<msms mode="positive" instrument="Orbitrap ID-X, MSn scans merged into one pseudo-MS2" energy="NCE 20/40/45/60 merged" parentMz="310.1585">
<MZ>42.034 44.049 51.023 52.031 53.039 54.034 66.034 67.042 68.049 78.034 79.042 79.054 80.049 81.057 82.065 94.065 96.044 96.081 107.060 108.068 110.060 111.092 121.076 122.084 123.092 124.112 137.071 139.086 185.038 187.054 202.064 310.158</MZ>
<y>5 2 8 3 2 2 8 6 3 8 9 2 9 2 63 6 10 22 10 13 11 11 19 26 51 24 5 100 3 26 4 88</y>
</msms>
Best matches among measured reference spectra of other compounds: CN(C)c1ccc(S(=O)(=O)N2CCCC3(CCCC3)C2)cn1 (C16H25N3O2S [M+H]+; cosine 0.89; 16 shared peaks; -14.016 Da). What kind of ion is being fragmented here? [M+H]+. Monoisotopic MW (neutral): 309.1511. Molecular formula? C15H23N3O2S. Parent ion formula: C15H24N3O2S+. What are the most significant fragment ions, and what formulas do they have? 187.054 C7H11N2O2S+; 124.112 C8H14N+; 123.092 C7H11N2+; 122.084 C7H10N2+; 121.076 C7H9N2+; 108.068 C6H8N2+; 96.081 C6H10N+; 82.065 C5H8N+. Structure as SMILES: CN(C)c1ccc(S(=O)(=O)N2CCCC2C2CCC2)cn1.
